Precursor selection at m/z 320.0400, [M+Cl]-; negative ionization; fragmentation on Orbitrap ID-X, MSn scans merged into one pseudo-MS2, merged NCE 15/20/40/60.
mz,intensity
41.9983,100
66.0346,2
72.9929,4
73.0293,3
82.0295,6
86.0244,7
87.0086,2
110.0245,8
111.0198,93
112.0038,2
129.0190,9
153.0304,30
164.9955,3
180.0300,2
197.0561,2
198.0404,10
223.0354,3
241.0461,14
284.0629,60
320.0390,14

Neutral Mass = 285.0709
Formula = C9H11N5O6
Fragments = 284.0629 C9H10N5O6-; 241.0461 C9H9N2O6-; 198.0404 C8H8NO5-; 153.0304 C6H5N2O3-; 129.0190 C5H5O4-; 111.0198 C4H3N2O2-; 110.0245 C5H4NO2-; 41.9983 CNO-
Rdbe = 7
Smiles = O=c1ccn(C2OC(CO)(N=[N+]=[N-])C(O)C2O)c(=O)[nH]1
